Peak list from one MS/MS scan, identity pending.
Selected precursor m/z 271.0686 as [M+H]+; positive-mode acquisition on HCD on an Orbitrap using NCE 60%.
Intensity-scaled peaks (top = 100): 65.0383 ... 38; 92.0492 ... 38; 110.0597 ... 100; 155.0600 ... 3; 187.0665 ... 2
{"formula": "C12H9F3N2O2", "smiles": "O=C(O)c1cn(Cc2ccccn2)cc1C(F)(F)F"}
